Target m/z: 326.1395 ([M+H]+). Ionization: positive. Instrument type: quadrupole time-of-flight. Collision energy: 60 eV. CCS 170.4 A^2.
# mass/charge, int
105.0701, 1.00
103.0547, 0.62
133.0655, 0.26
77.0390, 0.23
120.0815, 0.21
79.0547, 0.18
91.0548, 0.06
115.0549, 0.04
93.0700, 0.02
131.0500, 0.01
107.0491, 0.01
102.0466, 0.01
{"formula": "C19H19NO4", "fragments": "133.0655 C9H9O+, 105.0701 C8H9+, 103.0547 C8H7+", "groups": "carboxylic acid; amide; benzene ring", "smiles": "O=C(NCC(C(=O)O)c1ccccc1)C1COc2ccccc2C1", "name": "3-[(3,4-dihydro-2H-1-benzopyran-3-yl)formamido]-2-phenylpropanoic acid"}
